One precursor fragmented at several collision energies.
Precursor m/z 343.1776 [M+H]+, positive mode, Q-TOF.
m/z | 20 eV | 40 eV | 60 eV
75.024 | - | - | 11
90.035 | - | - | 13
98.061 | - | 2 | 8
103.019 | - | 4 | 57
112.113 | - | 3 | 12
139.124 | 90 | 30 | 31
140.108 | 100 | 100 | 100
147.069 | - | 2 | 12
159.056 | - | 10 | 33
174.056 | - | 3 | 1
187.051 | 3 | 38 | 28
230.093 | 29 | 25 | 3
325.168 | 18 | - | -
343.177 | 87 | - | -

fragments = 325.168 C18H21N4O2+, 230.093 C12H12N3O2+, 187.051 C10H7N2O2+, 159.056 C9H7N2O+, 140.108 C8H14NO+, 139.124 C8H15N2+, 112.113 C7H14N+, 103.019 C7H3O+
formula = C18H22N4O3
smiles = Cc1noc(-c2ccc(C(=O)NCCN3CCCCCC3=O)cc2)n1
